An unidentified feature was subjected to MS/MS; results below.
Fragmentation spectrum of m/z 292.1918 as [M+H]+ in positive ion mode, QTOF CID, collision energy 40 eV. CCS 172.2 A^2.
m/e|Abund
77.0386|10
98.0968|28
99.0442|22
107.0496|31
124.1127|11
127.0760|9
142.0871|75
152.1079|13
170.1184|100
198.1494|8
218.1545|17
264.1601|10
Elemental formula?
C17H25NO3
Output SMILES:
CCOC(=O)C1CCCN(CCCOc2ccccc2)C1
Identified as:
ethyl 1-(3-phenoxypropyl)piperidine-3-carboxylate
